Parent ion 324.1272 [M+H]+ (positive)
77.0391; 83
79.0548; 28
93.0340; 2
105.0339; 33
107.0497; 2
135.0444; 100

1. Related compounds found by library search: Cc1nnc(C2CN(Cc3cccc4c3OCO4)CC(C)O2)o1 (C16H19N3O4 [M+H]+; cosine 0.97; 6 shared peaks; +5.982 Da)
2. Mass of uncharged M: 323.1191
3. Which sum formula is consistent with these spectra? C16H21NO4S
4. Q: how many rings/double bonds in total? 7
5. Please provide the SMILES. O=S1(=O)CCC2(CCCN(Cc3cccc4c3OCO4)C2)C1
6. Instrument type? Bruker timsTOF Pro 2
7. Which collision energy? 60 eV
8. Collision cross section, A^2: 169.8
